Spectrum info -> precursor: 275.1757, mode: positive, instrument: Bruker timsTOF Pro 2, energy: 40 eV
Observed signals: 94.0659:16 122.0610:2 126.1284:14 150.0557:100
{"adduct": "[M+H]+", "neutral_mass": "274.1681", "precursor_ion": "C16H23N2O2+", "fragments": "150.0557 C8H8NO2+; 126.1284 C8H16N+; 94.0659 C6H8N+", "formula": "C16H22N2O2", "rdbe": "7", "groups": "amide; pyridine; pyrrolidine", "smiles": "c1(C(=O)N2CC3CCCCC3C2)c(C)cc(C)[nH]c1=O"}
